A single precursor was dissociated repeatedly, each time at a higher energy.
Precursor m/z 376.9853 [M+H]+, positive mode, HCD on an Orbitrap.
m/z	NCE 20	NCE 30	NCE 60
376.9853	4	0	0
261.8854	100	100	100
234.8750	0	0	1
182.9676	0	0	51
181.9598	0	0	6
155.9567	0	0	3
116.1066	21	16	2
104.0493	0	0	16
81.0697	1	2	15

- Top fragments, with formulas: 261.8854 C7H6Br2N+, 182.9676 C7H6BrN+, 116.1066 C6H14NO+, 81.0697 C6H9+
- What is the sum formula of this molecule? C13H18Br2N2O
- Identify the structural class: Benzenoids > Benzene and substituted derivatives > Phenylmethylamines
- SMILES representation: Nc1c(Br)cc(Br)cc1CNC1CCC(O)CC1
